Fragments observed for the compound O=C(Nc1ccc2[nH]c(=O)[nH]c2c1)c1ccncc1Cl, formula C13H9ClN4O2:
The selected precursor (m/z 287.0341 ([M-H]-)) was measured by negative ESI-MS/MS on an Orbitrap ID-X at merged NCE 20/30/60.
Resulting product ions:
41.9981 [7] <CNO->, 91.0297 [3] <C5H3N2->
111.9955 [5] <C5H3ClN->, 119.0246 [6] <C6H3N2O->
146.0355 [3] <C7H4N3O->, 174.0302 [100] <C8H4N3O2->
251.0569 [4] <C13H7N4O2->, 287.0336 [26] <C13H8ClN4O2->
